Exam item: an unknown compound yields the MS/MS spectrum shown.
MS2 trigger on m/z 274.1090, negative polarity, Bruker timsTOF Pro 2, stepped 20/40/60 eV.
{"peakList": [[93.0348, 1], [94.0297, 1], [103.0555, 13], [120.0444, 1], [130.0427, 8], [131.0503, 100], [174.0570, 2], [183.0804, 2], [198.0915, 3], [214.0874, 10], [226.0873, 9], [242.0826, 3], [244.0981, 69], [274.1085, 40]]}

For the [M-H]- case the neutral comes to 274.1090 + 1.0073 = 275.1163 Da.
Note: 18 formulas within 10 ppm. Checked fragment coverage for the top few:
C15H17NO4 +1.9 ppm, 97%
C13H19F2NOS +2.7 ppm, 88%
C9H18N5O3P +5.6 ppm, 64%
m/z 214.0874 fits C15H17NO4 (as C13H12NO2-) and rules out C13H19F2NOS.
Highest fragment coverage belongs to C15H17NO4, which deviates by +1.9 ppm and has RDBE 8.
Subformula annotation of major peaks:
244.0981 C14H14NO3-, loss of formaldehyde (CH2O)
226.0873 C14H12NO2-, loss of CH4O2
214.0874 C13H12NO2-, loss of C2H4O2
198.0915 C13H12NO-, loss of C2H4O3
131.0503 C9H7O-, loss of C6H9NO3
130.0427 C9H6O-, loss of C6H10NO3
103.0555 C8H7-, loss of C7H9NO4
Fragment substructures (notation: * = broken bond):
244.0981 *C1(CNC(=O)C2=Cc3ccccc3OC2)COC1
131.0503 *C1=Cc2ccccc2OC1
130.0427 *C1=Cc2ccccc2OC1
The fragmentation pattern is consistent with O=C(NCC1(CO)COC1)C1=Cc2ccccc2OC1, formula C15H17NO4.
